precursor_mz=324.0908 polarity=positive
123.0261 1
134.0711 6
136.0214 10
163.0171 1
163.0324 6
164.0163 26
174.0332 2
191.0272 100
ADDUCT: [M+H]+
CANDIDATE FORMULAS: C8H14F5N5OS (-1.2 ppm), C16H13N5OS (-1.7 ppm), C16H19ClNO2P (-2.1 ppm), C18H14ClN3O (+3.0 ppm), C12H16ClF2N3O3 (-4.0 ppm); 28 CHNOPSFCl formulas within 5 ppm
FORMULA: C16H13N5OS
PRECURSOR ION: C16H14N5OS+
FRAGMENTS: 191.0272 C9H7N2OS+; 163.0324 C8H7N2S+; 136.0214 C7H6NS+; 134.0711 C7H8N3+
NAME: 2-methyl-N-(4-methyl-1,3-benzothiazol-2-yl)imidazo[1,2-b]pyridazine-6-carboxamide
SMILES: Cc1cn2nc(C(=O)Nc3nc4c(C)cccc4s3)ccc2n1
INSTRUMENT: Orbitrap ID-X
COLLISION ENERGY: NCE 60
